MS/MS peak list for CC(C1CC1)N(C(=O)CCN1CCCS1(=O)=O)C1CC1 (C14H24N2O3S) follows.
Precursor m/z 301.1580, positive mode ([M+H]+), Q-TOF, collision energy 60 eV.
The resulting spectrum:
major [> 30 %]	70.0657	126.1280	134.0274
moderate [5–30 %]	69.0703	84.0815	95.0134	125.0152
minor [≤ 5 %]	68.0490	82.0646	89.0387	96.0802	99.0000	136.0237
CCS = 161.8
